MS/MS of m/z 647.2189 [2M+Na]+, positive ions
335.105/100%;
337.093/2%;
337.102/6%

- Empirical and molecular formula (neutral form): C14H20N2O4S
- MS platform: Bruker timsTOF Pro 2
- Which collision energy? 20 eV
- Collision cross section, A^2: 225.1
